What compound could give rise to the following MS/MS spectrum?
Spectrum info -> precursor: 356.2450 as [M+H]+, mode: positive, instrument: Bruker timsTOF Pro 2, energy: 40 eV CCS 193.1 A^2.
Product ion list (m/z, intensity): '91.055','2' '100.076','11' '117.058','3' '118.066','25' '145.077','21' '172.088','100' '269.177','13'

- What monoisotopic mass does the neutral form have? 355.2372
- Which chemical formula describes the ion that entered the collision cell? C20H30N5O+
- Which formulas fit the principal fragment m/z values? 269.177 C16H21N4+, 172.088 C10H10N3+, 118.066 C8H8N+
- Label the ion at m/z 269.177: C16H21N4+
- Characteristic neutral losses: C4H9NO (morpholine) to 269.177
- Do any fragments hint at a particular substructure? 100.076 = methylene-morpholinium, 91.055 = benzyl/tropylium
- What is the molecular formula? C20H29N5O
- Count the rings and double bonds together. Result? 9
- Functional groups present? tertiary amine, benzene ring, piperidine, morpholine
- Assigned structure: Cc1cc(CN2CCCC(CN3CCOCC3)C2)ccc1-n1cncn1
- Record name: 4-[(1-{[3-methyl-4-(1H-1,2,4-triazol-1-yl)phenyl]methyl}piperidin-3-yl)methyl]morpholine
